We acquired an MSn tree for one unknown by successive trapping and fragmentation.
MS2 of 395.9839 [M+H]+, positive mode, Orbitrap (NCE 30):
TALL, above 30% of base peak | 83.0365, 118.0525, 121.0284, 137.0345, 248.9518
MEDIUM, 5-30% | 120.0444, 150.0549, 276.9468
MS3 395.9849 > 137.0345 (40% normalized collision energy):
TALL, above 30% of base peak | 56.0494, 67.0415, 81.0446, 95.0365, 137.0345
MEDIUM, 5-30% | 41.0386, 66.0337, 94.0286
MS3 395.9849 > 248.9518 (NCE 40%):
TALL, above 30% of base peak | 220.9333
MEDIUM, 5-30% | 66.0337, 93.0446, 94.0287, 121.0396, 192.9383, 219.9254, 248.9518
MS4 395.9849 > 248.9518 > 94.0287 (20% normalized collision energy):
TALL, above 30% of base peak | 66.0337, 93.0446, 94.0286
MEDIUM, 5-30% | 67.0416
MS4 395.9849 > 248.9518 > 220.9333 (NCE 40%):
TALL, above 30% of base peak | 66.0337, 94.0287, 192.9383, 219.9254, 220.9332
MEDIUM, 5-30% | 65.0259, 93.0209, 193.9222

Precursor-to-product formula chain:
C14H11IN3O3+ -(C8H6INO)-> C6H5N2O2+
C14H11IN3O3+ -(C8H5NO2)-> C6H6IN2O+ -(CH2IN)-> C5H4NO+
C14H11IN3O3+ -(C8H5NO2)-> C6H6IN2O+ -(CH2N)-> C5H4INO+
What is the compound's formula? C14H10IN3O3. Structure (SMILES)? N#Cc1ccccc1OCC(=O)NN=Cc1ccc(I)o1.
